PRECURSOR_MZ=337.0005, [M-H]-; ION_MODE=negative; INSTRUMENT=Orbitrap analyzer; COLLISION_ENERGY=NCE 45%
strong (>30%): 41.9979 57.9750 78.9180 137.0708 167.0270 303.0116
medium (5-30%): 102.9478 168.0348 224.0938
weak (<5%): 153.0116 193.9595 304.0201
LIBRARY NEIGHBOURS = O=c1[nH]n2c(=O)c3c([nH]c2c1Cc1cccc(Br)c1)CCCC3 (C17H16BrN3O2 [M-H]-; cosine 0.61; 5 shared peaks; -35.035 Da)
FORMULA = C14H15BrN2OS
FRAGMENTS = 168.0348 C7H8N2OS-; 167.0270 C7H7N2OS-; 137.0708 C7H9N2O-; 78.9180 Br-; 41.9979 CNO-
SMILES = CCc1c(C)[nH]c(SCc2ccc(Br)cc2)nc1=O
